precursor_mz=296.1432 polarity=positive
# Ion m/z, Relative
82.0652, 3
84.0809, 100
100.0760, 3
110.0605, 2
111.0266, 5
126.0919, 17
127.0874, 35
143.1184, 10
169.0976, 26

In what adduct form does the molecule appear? [M+H]+
Which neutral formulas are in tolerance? C14H21N3O2S (+1.6 ppm), C13H26ClNO2S (-4.6 ppm), C15H22NO3P (+7.4 ppm); 24 CHNOPSFCl formulas within 10 ppm
Deduce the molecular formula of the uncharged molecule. C14H21N3O2S
Formula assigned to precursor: C14H22N3O2S+
Give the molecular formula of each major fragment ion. 169.0976 C8H13N2O2+, 143.1184 C7H15N2O+, 127.0874 C6H11N2O+, 126.0919 C7H12NO+, 111.0266 C6H7S+, 100.0760 C5H10NO+, 84.0809 C5H10N+, 82.0652 C5H8N+
Marker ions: 84.0809 = tetrahydropyridinium (piperidine type)
Output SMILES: O=C(C)NC1CCCN(C(=O)NCCc2ccsc2)C1
Exam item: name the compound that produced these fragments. 3-acetamido-N-[2-(thiophen-3-yl)ethyl]piperidine-1-carboxamide
Which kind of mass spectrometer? Bruker timsTOF Pro 2
CE: 40 eV
CCS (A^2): 164.5
